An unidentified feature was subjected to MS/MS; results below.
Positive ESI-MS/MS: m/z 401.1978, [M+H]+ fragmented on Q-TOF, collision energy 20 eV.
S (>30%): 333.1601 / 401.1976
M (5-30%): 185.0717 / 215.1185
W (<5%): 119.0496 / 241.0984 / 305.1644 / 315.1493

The [M+H]+ assignment implies a neutral mass of 401.1978 - 1.0073 = 400.1905 Da.
96 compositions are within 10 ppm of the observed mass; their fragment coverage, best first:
C15H26FN8O2P +1.2 ppm, 100%
C24H24N4O2 +1.5 ppm, 100%
C19H25ClN8 +3.6 ppm, 100%
C14H22F2N10O2 +2.5 ppm, 99%
Fragments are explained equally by C24H24N4O2 and C19H25ClN8; identified formula C24H24N4O2 (+1.5 ppm, RDBE 15).
Formulas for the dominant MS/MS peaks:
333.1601 C21H21N2O2+, loss of C3H4N2
305.1644 C20H21N2O+, loss of C4H4N2O
215.1185 C13H15N2O+, loss of C11H10N2O
185.0717 C11H9N2O+, loss of C13H16N2O
Parts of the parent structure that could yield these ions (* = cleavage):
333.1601 *Cc1ccc(C(=O)N2CCC(c3nc4cccc(C)c4o3)CC2)cc1
215.1185 *N1CCC(c2nc3cccc(C)c3o2)CC1
185.0717 *C(=O)c1ccc(Cn2cccn2)cc1
Correct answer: c1ccc2nc(C3CCN(C(=O)c4ccc(Cn5cccn5)cc4)CC3)oc2c1C with formula C24H24N4O2
